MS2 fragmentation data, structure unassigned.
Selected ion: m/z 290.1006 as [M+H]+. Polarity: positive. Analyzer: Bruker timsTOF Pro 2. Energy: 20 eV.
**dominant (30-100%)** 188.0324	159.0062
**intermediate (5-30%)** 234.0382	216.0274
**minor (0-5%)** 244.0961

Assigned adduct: [M+H]+. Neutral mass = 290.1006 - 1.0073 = 289.0933 Da.
Of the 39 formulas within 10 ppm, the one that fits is C13H14F3NO3 (+2.6 ppm, RDBE 6).
Reading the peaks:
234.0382 C9H7F3NO3+, loss of C4H8
216.0274 C9H5F3NO2+, loss of C4H10O
188.0324 C8H5F3NO+, loss of C5H10O2
159.0062 C7H2F3O+, loss of C6H13NO2
Compound: CCC(C)N(CC(=O)O)C(=O)c1ccc(F)c(F)c1F; Formula: C13H14F3NO3
